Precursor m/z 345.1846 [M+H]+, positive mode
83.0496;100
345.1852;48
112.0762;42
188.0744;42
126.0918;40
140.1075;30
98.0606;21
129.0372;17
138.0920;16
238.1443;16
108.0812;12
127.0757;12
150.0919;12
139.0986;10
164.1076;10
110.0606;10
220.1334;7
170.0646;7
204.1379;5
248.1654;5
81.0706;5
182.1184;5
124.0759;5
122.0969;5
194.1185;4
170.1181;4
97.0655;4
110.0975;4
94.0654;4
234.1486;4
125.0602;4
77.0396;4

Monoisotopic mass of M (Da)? 344.1770. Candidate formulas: C14H22F2N6O2 (+0.3 ppm), C16H28N2O4S (+1.0 ppm), C11H26F2N6O2S (-9.5 ppm); 49 CHNOPSFCl formulas within 10 ppm. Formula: C16H28N2O4S. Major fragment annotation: 188.0744 C8H14NO2S+, 140.1075 C8H14NO+, 126.0918 C7H12NO+, 112.0762 C6H10NO+, 83.0496 C5H7O+. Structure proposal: CN=S1(=O)CCC2(CC1)CN(C(=O)C1CC(C)OC1C)CCO2. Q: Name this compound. 4-(2,5-dimethyloxolane-3-carbonyl)-9-(methylimino)-1-oxa-9lambda6-thia-4-azaspiro[5.5]undecan-9-one. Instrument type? Bruker timsTOF Pro 2. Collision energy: 40 eV. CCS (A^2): 184.1.
